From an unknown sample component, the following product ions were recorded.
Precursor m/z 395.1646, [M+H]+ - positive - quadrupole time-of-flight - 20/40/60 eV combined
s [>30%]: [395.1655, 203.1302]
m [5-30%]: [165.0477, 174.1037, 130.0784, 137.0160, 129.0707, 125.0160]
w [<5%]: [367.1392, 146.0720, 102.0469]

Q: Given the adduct [M+H]+, what is the neutral mass? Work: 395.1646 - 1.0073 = 394.1573 Da.
A 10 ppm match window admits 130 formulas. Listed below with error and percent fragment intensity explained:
C19H24ClFN4O2 +0.4 ppm, 97%
C12H24ClFN10S -1.4 ppm, 97%
C15H25F2N4O4P -2.1 ppm, 97%
C22H23ClN4O +3.3 ppm, 97%
Result: C22H23ClN4O (+3.3 ppm, RDBE 13). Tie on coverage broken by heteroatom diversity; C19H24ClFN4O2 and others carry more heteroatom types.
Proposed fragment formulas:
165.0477 C10H10Cl+, loss of C12H14N4O
137.0160 C8H6Cl+, loss of C14H18N4O
130.0784 C10H10+, loss of C12H14ClN4O
129.0707 C10H9+, loss of C12H15ClN4O
125.0160 C7H6Cl+, loss of C15H18N4O; chlorobenzyl
Substructures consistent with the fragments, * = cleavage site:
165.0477 *C1(c2cccc(Cl)c2)CCC1
130.0784 *c1cccc(C2(*)CCC2)c1
129.0707 *c1cccc(C2(*)CCC2)c1
Assigned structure O=C(N1CCCC(c2nnc3ccccn23)C1)C1(c2cccc(Cl)c2)CCC1; molecular formula C22H23ClN4O.
